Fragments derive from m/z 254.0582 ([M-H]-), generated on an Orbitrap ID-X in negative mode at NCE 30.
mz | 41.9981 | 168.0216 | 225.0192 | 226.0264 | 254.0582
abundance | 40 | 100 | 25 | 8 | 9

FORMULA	C12H14ClNO3
FRAGMENTS	226.0264 C10H9ClNO3-, 225.0192 C10H8ClNO3-, 168.0216 C8H7ClNO-, 41.9981 CNO-
DIAGNOSTIC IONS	41.9981 = cyanate
SMILES	Cc1cc(Cl)ccc1C(=O)NC(C)CC(=O)O
